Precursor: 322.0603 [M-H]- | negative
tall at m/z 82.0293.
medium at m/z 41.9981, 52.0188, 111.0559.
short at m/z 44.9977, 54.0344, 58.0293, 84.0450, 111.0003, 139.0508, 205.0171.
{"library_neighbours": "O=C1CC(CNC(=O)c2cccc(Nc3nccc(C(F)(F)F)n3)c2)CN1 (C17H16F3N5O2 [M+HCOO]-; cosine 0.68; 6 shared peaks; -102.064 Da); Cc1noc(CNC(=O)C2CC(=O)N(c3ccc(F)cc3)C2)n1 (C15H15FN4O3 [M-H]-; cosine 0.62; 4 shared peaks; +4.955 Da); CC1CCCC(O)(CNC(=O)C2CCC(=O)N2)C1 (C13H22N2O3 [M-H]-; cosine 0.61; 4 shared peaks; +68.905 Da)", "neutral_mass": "323.0673", "candidate_formulas": "C14H14ClN3O4 (+0.9 ppm), C7H20Cl2N5O3P (-1.6 ppm), C12H19ClNO5P (-4.2 ppm); 39 CHNOPSFCl formulas within 5 ppm", "formula": "C14H14ClN3O4", "fragments": "111.0559 C5H7N2O-; 82.0293 C4H4NO-; 52.0188 C3H2N-; 41.9981 CNO-", "rdbe": "9", "smiles": "CN1N=C(C(=O)NC(C(=O)O)c2ccc(Cl)cc2)CCC1=O", "instrument": "Orbitrap ID-X", "collision_energy": "60% (normalized)"}
